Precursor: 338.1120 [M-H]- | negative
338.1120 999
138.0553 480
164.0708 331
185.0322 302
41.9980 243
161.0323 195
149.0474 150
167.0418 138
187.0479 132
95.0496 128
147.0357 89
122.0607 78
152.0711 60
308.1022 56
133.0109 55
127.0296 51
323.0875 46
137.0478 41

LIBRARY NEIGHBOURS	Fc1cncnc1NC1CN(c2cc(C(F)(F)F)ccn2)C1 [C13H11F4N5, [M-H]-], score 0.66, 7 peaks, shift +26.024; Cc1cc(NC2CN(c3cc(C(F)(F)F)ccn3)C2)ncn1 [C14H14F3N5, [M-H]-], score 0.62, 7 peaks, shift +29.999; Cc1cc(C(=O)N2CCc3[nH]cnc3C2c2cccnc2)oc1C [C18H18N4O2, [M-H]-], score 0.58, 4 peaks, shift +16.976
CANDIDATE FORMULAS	C16H16F3N3O2 (-0.5 ppm), C18H20ClF2NO (-2.6 ppm), C11H19F6N3S (-3.3 ppm), C19H18FN3S (-3.7 ppm), C11H19F2N5O3S (+4.7 ppm); 32 CHNOPSFCl formulas within 5 ppm
FORMULA	C16H16F3N3O2
RDBE	9
SMILES	Cc1cc(C(=O)NC2CN(c3cc(C(F)(F)F)ccn3)C2)c(C)o1
INSTRUMENT	Orbitrap ID-X
COLLISION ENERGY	merged NCE 20/30/45/60
